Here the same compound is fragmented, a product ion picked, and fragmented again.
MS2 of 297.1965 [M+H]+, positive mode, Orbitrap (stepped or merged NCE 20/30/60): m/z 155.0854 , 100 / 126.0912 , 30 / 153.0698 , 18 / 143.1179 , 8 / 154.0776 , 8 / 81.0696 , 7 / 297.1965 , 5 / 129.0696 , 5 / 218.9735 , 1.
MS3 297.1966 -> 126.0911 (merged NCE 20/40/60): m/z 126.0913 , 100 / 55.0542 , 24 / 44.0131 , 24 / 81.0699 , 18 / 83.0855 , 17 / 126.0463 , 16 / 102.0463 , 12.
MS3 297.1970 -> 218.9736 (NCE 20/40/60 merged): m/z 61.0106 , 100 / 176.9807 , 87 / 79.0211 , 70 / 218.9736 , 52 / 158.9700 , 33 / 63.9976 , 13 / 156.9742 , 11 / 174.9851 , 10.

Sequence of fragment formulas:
C19H25N2O+ -(C12H13N)-> C7H12NO+
- Formula: C19H24N2O
- What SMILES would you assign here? CC(NC(=O)C1CCCC1CN)c1cccc2ccccc12
